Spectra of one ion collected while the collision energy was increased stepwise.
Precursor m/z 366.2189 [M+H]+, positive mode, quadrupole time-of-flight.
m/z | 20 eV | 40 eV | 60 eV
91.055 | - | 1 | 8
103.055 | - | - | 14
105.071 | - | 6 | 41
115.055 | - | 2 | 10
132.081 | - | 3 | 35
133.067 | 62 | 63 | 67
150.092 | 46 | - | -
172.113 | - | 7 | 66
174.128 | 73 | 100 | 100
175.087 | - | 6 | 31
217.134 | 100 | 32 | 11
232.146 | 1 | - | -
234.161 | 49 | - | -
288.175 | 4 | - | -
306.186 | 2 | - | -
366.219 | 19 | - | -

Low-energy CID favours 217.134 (C13H17N2O+), whereas high-energy CID favours 174.128 (C12H16N+).
fragments: 234.161 C13H20N3O+; 217.134 C13H17N2O+; 175.087 C10H11N2O+; 174.128 C12H16N+; 172.113 C12H14N+; 150.092 C9H12NO+; 133.067 C9H9O+; 132.081 C9H10N+
formula: C22H27N3O2
smiles: C1CCN(c2cccc(C(C)NC(=O)NC3c4ccccc4CC3O)c2)C1
